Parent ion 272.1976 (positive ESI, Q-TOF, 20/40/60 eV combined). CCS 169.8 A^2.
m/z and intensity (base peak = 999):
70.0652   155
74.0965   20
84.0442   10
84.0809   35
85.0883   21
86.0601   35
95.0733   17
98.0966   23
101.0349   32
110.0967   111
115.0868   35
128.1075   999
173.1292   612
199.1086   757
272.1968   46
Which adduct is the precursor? [M+H]+. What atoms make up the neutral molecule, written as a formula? C13H25N3O3. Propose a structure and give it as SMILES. CC1CN(CC(=O)NC(=O)NC(C)(C)C)CC(C)O1. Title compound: 3-tert-butyl-1-[2-(2,6-dimethylmorpholin-4-yl)acetyl]urea.
